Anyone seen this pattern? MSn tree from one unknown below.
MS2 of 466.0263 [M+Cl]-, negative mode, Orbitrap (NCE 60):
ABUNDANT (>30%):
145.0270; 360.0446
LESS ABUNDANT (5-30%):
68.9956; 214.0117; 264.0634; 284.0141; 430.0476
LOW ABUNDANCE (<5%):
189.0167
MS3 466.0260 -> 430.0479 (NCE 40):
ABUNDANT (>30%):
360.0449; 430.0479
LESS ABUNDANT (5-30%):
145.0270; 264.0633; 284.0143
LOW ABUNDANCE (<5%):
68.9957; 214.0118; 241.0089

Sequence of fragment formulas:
C17H10ClF9NO2- -(ClH)-> C17H9F9NO2-
Formula: C17H10F9NO2
Smiles: O=C(Nc1ccc(C(O)(C(F)(F)F)C(F)(F)F)cc1)c1ccc(C(F)(F)F)cc1
